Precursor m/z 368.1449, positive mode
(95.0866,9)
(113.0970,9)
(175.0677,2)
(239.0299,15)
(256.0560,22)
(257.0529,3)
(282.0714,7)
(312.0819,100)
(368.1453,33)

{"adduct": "[M+H]+", "formula": "C17H22FN3O3S", "precursor_ion": "C17H23FN3O3S+", "fragments": "312.0819 C13H15FN3O3S+, 256.0560 C10H11FN3O2S+, 239.0299 C10H8FN2O2S+", "rdbe": "8", "groups": "sulfonamide; benzene ring; pyrazole; aryl fluoride", "smiles": "Cc1cnn(-c2ccc(S(=O)(=O)NC3CCOC(C)(C)C3)cc2F)c1", "name": "N-(2,2-dimethyloxan-4-yl)-3-fluoro-4-(4-methyl-1H-pyrazol-1-yl)benzene-1-sulfonamide", "instrument": "Bruker timsTOF Pro 2", "collision_energy": "20 eV", "ccs": "196.5"}
